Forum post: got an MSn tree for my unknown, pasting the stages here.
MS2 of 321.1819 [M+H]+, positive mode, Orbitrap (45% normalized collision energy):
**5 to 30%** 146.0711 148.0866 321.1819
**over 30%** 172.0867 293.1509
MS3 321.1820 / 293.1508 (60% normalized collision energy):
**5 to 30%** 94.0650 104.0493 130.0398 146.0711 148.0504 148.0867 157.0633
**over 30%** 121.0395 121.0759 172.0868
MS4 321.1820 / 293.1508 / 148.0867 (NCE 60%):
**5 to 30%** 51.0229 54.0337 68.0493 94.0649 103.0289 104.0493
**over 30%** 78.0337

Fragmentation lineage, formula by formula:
C18H21N6+, minus C2H4 gives C16H17N6+, minus C8H7N3 gives C8H10N3+
1. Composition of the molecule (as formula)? C18H20N6
2. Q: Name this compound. 6-[4-(6-Cyclobutylpyrimidin-4-yl)piperazin-1-yl]pyridine-2-carbonitrile
3. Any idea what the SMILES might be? N#Cc1cccc(N2CCN(c3cc(C4CCC4)ncn3)CC2)n1
